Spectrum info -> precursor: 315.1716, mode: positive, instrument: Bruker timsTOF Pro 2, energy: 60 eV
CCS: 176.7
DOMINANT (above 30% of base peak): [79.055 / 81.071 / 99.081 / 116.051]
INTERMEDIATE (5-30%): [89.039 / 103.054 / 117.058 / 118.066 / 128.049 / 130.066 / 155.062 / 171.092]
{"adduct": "[M+H]+", "neutral_mass": "314.1630", "fragments": "118.066 C8H8N+, 116.051 C8H6N+, 99.081 C6H11O+, 81.071 C6H9+, 79.055 C6H7+", "formula": "C18H22N2O3", "rdbe": "9", "groups": "amide, nitrile, benzene ring, morpholine", "smiles": "CC1(C(=O)N2CCOC(c3cccc(C#N)c3)C2)CCCOC1", "name": "3-[4-(3-methyloxane-3-carbonyl)morpholin-2-yl]benzonitrile"}
